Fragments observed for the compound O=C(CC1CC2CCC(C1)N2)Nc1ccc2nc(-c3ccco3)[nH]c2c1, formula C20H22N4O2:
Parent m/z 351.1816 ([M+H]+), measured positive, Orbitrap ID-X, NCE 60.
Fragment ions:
Product m/z	height	label
200.0816	100	C11H10N3O+
198.0659	99	C11H8N3O+
152.1067	58	C9H14NO+
67.0539	52	C5H7+
93.0695	47	C7H9+
81.0695	44	C6H9+
109.1008	34	C8H13+
172.0867	30	C10H10N3+
124.1117	28	C8H14N+
109.0644	21	C7H9O+
79.0539	21	C6H7+
91.0539	20	C7H7+
96.0440	19	C5H6NO+
141.0696	16
110.0961	14	C7H12N+
107.0852	13	C8H11+
